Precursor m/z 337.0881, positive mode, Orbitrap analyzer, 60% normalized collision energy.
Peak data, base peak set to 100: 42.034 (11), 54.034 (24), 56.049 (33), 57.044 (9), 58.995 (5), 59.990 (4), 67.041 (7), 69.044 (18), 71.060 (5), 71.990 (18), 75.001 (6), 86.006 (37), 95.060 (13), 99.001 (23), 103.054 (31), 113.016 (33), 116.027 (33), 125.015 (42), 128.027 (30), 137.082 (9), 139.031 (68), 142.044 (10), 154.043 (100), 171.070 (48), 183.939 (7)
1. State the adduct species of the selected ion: [M+H]+
2. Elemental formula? C15H17ClN4OS
3. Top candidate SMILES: Cc1nnc(N2CC(NC(=O)CCc3cccc(Cl)c3)C2)s1
